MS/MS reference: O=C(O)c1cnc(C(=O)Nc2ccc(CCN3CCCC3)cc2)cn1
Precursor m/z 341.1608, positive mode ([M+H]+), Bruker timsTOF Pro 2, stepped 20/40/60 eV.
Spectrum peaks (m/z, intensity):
77.0392 [49]
79.0298 [196]
84.0814 [71]
91.0548 [50]
93.0706 [37]
103.0550 [63]
107.0248 [70]
121.0658 [391]
128.0502 [67]
146.0611 [57]
181.0768 [21]
199.0875 [24]
208.0881 [305]
226.0985 [999]
270.0879 [50]
297.1717 [870]
341.1619 [560]
CCS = 192.0
